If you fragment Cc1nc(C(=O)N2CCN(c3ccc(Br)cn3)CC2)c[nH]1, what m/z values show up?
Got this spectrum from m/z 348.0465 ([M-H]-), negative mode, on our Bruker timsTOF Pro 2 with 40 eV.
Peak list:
# m/z;Relative
78.9186;0.63
81.0458;0.41
105.0458;0.02
123.0574;0.05
150.0671;0.30
170.9567;0.97
171.9399;0.07
176.0822;0.03
196.9709;0.03
240.0146;1.00
322.0319;0.03
348.0482;0.06
